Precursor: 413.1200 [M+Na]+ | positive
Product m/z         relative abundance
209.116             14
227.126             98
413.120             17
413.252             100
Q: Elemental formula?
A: C20H22O8
Q: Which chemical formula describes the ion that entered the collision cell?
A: C20H22NaO8+
Q: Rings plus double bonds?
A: 10
Q: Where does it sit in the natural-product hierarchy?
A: Shikimates and Phenylpropanoids; Lignans; Dibenzocyclooctadienes lignans
Q: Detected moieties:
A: ketone; methoxy; benzene ring
Q: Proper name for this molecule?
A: Abruquinone b
Q: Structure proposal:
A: COC1=C(OC)C(=O)C(C2COc3c(cc(OC)c(OC)c3OC)C2)=CC1=O
Q: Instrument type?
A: Orbitrap ID-X
Q: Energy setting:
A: NCE 30
